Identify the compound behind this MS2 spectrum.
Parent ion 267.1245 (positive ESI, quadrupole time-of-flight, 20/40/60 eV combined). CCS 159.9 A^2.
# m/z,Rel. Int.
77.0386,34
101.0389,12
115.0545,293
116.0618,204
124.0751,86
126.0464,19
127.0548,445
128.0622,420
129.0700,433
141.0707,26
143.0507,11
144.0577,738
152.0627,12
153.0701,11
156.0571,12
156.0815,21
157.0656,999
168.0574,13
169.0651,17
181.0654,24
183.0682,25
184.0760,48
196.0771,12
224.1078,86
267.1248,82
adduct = [M+H]+
neutral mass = 266.1168
precursor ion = C15H15N4O+
formula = C15H14N4O
smiles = c1ccc2ccccc2c1OCc1nnnn1C1CC1
